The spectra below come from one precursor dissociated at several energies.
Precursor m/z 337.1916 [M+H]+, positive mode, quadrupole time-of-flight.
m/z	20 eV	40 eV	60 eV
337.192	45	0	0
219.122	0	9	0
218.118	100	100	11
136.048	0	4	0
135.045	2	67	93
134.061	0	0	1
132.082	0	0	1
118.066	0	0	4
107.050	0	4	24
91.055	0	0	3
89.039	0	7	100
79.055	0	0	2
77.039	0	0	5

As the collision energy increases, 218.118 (C13H16NO2+) gives way to 89.039 (C7H5+) as the dominant ion.
1. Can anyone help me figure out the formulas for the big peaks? 218.118 C13H16NO2+; 135.045 C8H7O2+; 107.050 C7H7O+; 89.039 C7H5+
2. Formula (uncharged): C21H24N2O2
3. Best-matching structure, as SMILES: O=C(c1cccc(CO)c1)N1CCCC1CN1CCc2ccccc21
